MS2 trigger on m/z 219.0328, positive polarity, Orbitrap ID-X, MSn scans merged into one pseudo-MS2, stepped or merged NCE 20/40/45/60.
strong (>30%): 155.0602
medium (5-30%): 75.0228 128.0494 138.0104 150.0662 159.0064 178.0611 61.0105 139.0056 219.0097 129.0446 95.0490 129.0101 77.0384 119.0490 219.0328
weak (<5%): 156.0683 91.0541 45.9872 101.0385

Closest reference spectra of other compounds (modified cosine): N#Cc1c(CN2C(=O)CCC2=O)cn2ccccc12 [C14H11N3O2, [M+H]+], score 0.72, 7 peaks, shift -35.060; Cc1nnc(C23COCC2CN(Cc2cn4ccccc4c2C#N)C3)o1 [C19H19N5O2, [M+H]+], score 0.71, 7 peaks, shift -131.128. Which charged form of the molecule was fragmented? [M+H-H2O]+. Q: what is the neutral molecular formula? C11H9ClN2O2. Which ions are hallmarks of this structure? 77.0384 = phenyl. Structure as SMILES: c1(C)cn(-c2ccccc2Cl)nc1C(=O)O.
